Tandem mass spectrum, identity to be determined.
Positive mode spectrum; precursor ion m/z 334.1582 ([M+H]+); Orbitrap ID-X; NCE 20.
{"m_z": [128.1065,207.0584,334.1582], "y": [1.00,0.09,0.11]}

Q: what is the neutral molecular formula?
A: C17H23N3O2S
Q: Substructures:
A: amide, methoxy, thioether, benzene ring, imidazole
Q: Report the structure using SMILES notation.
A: O(C)c1ccc(-c2cnc(SCCNC(=O)C(C)(C)C)[nH]2)cc1
Q: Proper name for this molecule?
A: N-(2-((5-(4-methoxyphenyl)-1H-imidazol-2-yl)thio)ethyl)pivalamide
